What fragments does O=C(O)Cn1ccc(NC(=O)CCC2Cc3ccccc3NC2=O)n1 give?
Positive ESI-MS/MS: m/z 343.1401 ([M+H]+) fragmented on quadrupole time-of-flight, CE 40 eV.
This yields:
mz,intensity,formula
96.056,3,C4H6N3+
118.066,3,C8H8N+
132.045,25,C8H6NO+
146.060,16,C9H8NO+
146.097,6,C10H12N+
158.060,12,C10H8NO+
174.092,100,C11H12NO+
202.087,10,C12H12NO2+
CCS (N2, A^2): 183.7
